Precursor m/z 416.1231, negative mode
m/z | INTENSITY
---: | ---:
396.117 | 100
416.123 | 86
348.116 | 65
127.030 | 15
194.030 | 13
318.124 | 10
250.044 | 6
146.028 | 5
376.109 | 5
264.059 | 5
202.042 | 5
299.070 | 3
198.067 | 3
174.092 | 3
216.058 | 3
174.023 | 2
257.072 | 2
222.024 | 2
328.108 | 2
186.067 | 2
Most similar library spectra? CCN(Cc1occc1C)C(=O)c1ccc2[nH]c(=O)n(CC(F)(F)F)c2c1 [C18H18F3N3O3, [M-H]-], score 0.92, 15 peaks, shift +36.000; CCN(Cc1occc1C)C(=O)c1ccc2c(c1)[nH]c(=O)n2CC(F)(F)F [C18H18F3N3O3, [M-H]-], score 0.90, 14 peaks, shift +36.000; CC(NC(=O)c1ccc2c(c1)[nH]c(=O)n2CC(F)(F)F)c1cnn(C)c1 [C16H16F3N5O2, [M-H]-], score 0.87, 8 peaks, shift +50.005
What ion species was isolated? [M-H]-
Uncharged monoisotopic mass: 417.1300
Composition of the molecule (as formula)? C21H18F3N3O3
In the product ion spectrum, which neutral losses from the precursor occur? FH (hydrogen fluoride) to 396.117
Structure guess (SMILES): CCN(Cc1cc2ccccc2o1)C(=O)c1ccc2[nH]c(=O)n(CC(F)(F)F)c2c1
Which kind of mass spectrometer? Bruker timsTOF Pro 2
Energy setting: stepped 20/40/60 eV
CCS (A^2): 200.4
